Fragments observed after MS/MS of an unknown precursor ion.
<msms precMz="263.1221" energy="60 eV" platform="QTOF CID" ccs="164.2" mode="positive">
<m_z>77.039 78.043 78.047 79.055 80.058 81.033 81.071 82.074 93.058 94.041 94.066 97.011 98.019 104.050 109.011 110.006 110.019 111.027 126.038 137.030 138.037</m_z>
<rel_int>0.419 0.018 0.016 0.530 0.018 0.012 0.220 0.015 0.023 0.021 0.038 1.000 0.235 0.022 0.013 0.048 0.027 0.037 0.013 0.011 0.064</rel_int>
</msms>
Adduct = [M+H]+
Formula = C14H18N2OS
Smiles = O=C(NCc1nc(C2CC2)cs1)C1CC1C1CC1
